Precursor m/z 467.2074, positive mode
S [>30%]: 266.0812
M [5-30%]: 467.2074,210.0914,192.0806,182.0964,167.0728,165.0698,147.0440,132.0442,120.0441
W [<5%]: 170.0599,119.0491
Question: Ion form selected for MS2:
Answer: [M+H]+
Question: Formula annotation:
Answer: C28H26N4O3
Question: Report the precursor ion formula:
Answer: C28H27N4O3+
Question: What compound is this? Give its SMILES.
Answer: O=C(Nc1cccc(C(=O)N2CCC(c3c[nH]c4ncccc34)CC2)c1)C1Cc2ccccc2O1
Question: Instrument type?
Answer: Orbitrap ID-X
Question: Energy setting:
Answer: stepped or merged NCE 20/45/60
